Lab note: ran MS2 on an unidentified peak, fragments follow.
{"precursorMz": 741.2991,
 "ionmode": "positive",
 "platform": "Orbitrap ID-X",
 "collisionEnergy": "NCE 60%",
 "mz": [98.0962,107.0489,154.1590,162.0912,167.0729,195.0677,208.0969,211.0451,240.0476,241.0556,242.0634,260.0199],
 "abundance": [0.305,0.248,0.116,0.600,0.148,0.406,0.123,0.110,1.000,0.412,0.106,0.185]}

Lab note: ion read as [M+H]+, so M = 741.2991 - 1.0073 = 740.2918 Da.
Tolerance 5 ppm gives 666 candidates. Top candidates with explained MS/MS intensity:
C37H40N8O9 0.0 ppm, 100%
C29H41F5N8O9 +0.2 ppm, 100%
C45H44N2O6S -0.2 ppm, 100%
C37H48N4O8S2 +0.6 ppm, 100%
Fragment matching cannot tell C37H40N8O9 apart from C37H48N4O8S2; the correct formula is C37H48N4O8S2 (+0.6 ppm, RDBE 16).
Assign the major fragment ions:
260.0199 C13H10NOS2+, loss of C24H39N3O7
240.0476 C14H10NOS+, loss of C23H39N3O7S
162.0912 C10H12NO+, loss of C27H37N3O7S2
107.0489 C7H7O+, loss of C30H42N4O7S2
98.0962 C6H12N+, loss of C31H37N3O8S2
Parts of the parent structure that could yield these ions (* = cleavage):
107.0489 *C(*)c1ccc(O)cc1
Record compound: Odevixibat [C37H48N4O8S2] CCCCC1(CCCC)CN(c2ccccc2)c2cc(SC)c(OCC(=O)NC(C(=O)NC(CC)C(=O)O)c3ccc(O)cc3)cc2S(=O)(=O)N1
What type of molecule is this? Organic acids and derivatives > Carboxylic acids and derivatives > Amino acids, peptides, and analogues
